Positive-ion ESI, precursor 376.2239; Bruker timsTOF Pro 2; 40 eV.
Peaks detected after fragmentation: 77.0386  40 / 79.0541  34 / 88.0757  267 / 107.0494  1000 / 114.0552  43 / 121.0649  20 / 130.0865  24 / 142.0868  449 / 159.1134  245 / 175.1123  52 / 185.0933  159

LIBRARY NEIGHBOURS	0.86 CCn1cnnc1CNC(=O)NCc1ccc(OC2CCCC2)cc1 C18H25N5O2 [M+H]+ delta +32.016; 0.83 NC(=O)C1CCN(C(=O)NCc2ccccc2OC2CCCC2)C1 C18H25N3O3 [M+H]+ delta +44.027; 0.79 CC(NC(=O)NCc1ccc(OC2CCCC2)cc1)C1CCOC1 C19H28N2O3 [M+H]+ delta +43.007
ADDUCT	[M+H]+
FORMULA	C20H29N3O4
FRAGMENTS	185.0933 C8H13N2O3+; 175.1123 C12H15O+; 159.1134 C7H15N2O2+; 142.0868 C7H12NO2+; 114.0552 C5H8NO2+; 107.0494 C7H7O+; 88.0757 C4H10NO+; 77.0386 C6H5+
SMILES	O=C(NCCC(=O)N1CCOCC1)NCc1ccccc1OC1CCCC1
